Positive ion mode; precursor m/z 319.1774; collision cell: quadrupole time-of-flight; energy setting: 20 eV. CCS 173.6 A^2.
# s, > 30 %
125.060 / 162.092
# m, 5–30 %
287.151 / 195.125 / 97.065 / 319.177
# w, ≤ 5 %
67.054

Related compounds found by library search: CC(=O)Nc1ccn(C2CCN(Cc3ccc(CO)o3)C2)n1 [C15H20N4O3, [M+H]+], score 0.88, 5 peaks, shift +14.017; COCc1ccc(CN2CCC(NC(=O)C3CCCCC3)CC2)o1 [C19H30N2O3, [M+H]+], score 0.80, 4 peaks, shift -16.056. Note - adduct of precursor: [M+H]+. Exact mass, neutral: 318.1692. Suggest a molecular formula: C16H22N4O3. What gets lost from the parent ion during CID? CH4O (methanol) to 287.151. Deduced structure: COCc1ccc(CN2CCC(n3ccc(NC(C)=O)n3)C2)o1.
